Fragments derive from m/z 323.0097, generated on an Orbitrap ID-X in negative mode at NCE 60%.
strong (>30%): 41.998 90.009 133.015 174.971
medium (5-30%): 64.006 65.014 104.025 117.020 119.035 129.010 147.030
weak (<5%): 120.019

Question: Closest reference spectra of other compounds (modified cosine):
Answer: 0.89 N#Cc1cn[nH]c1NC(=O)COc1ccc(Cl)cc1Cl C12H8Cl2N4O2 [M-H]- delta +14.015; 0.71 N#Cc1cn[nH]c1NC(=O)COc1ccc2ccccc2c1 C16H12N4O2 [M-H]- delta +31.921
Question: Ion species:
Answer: [M-H]-
Question: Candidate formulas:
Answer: C11H14ClFN2O2S2 (+0.2 ppm), C11H6ClFN6O3 (-1.3 ppm), C12H18ClO2PS2 (-1.4 ppm), C13H10Cl2N4O2 (-3.4 ppm), C16H5FN2O5 (-3.9 ppm); 55 CHNOPSFCl formulas within 5 ppm
Question: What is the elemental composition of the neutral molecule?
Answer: C13H10Cl2N4O2
Question: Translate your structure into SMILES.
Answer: Cc1cc(Cl)cc(Cl)c1OCC(=O)Nc1[nH]ncc1C#N
Question: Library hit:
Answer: N-(4-cyano-1H-pyrazol-5-yl)-2-(2,4-dichloro-6-methylphenoxy)acetamide
